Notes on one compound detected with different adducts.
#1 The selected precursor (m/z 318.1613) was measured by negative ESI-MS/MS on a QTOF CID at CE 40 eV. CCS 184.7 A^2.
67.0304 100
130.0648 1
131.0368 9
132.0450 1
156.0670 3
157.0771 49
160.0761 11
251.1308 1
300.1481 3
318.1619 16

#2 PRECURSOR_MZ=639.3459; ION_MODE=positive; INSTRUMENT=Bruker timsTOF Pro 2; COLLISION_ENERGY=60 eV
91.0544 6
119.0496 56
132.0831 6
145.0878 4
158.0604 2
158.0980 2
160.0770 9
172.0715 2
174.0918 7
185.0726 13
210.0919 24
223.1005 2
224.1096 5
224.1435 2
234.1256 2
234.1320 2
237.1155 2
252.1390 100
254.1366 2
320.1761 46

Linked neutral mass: 319.1686 from 318.1613 as [M-H]-; 319.1693 from 639.3459 as [2M+H]+
formula: C20H21N3O
fragments: from the [2M+H]+ precursor, 320.1761 C20H22N3O+; 252.1390 C17H18NO+; 210.0919 C14H12NO+; 185.0726 C11H9N2O+; 119.0496 C8H7O+
smiles: CCCc1ccccc1NC(=O)c1cccc(Cn2ccnc2)c1
